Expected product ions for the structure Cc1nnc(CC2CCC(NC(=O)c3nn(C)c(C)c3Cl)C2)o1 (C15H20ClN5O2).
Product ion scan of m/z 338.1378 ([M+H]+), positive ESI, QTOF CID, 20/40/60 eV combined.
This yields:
87.9951 2
99.0559 6
156.0330 2
157.0171 100
165.1025 50
174.0435 5
213.0543 4
320.1278 2
338.1383 50
CCS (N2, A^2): 175.1
